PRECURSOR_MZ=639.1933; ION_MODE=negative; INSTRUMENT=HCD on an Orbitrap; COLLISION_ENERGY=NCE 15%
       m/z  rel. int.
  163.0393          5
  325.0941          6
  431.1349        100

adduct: [M+HCOO]-
neutral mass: 594.1949
candidate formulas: C28H34O14 (+0.4 ppm), C31H35N2O6PS (-0.4 ppm), C39H28F2N2S (+1.6 ppm); 393 CHNOPSFCl formulas within 5 ppm
formula: C28H34O14
fragments: 431.1349 C22H23O9-; 325.0941 C15H17O8-; 163.0393 C9H7O3-
diagnostic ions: 163.0393 = coumarate
smiles: O=C(C=Cc1ccc(OC2OC(CO)C(O)C(O)C2O)cc1)OCc1ccc(OC2OC(CO)C(O)C(O)C2O)cc1
name: Shancigusin I
